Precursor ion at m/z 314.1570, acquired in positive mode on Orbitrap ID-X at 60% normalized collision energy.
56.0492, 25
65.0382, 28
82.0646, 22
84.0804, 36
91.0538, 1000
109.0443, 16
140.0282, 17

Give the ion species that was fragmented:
[M+H]+
Formula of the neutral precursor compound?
C19H23NOS
Motif-indicating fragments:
91.0538 = benzyl/tropylium; 84.0804 = tetrahydropyridinium (piperidine type)
Identified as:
1-benzyl-4-piperidinyl 4-(methylsulfanyl)phenyl ether
Structure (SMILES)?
CSc1ccc(OC2CCN(Cc3ccccc3)CC2)cc1
